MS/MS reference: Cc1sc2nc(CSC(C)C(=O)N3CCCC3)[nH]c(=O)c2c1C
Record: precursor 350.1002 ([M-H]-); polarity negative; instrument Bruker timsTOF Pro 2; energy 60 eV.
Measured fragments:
- Dominant, >30%: 193.0441 [C9H9N2OS-]
- Intermediate, 5-30%: 150.0380,152.0172,178.0200 [C8H6N2OS-],191.0284 [C9H7N2OS-],192.0370 [C9H8N2OS-]
- Minor, <5%: 109.0122,151.0117
Collision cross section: 182.5
